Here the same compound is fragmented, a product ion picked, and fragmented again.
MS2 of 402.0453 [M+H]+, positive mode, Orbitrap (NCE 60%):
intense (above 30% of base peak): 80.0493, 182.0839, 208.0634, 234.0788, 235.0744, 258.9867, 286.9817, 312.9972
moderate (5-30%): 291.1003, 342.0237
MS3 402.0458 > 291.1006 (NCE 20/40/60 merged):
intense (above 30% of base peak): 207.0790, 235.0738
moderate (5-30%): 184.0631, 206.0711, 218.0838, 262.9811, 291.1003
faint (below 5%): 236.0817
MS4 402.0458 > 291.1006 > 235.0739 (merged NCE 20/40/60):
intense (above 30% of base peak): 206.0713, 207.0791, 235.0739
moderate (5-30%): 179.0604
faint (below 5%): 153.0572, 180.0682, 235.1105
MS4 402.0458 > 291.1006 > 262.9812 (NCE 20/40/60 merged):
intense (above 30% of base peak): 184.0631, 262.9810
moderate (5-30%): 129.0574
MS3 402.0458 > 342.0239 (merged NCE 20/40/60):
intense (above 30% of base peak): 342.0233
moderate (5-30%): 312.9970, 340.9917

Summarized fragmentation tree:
C18H17BrN3O3+ -(CH4BrO)-> C17H13N3O2+ -(C3H4O)-> C14H9N3O+
C18H17BrN3O3+ -(C2H4O2)-> C16H13BrN3O+
Formula: C18H16BrN3O3
Smiles: COC(=O)CCC1N=C(c2ccccn2)c2cc(Br)ccc2NC1=O
